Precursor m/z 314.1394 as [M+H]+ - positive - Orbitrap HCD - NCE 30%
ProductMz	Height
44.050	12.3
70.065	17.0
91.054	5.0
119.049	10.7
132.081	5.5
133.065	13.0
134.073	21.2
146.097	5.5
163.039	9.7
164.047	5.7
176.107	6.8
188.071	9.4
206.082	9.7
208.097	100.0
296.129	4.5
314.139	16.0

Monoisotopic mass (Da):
313.1314
Which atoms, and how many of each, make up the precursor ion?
C18H20NO4+
Top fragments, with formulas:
208.097 C11H14NO3+; 206.082 C11H12NO3+; 163.039 C9H7O3+; 134.073 C9H10O+; 133.065 C9H9O+; 119.049 C8H7O+; 70.065 C4H8N+; 44.050 C2H6N+
Peak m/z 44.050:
C2H6N+
Product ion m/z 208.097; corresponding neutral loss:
C7H6O
What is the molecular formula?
C18H19NO4
Double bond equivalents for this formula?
10
Moieties:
carboxylic acid; tertiary amine; benzene ring
Structure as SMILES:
O=C(O)c1cccc(OCCN2CCOc3ccccc3C2)c1
